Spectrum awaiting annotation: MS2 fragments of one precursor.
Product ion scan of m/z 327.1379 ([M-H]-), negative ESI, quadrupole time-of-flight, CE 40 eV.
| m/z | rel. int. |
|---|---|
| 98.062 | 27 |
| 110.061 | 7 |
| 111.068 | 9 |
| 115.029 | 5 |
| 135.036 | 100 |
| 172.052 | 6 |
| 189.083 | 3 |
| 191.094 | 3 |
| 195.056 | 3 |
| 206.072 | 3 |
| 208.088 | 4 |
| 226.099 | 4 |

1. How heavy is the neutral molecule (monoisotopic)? 328.1448
2. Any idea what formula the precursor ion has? C16H16FN6O-
3. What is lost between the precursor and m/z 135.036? C9H12N4O
4. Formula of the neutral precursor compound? C16H17FN6O
5. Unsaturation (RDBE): 11
6. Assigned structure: c1(C#N)ccc(N2CCC(C(=O)N(C)Cc3nnc[nH]3)C2)c(F)c1
